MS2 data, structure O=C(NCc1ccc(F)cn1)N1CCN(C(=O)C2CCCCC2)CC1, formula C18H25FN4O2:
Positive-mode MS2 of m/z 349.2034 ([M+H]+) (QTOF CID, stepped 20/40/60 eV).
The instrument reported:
83.030 <59>
83.086 <184> C6H11+
87.092 <382> C4H11N2+
90.035 <24>
110.041 <921> C6H5FN+
153.047 <659> C7H6FN2O+
197.166 <999> C11H21N2O+
239.131 <41> C11H16FN4O+
349.204 <111> C18H26FN4O2+
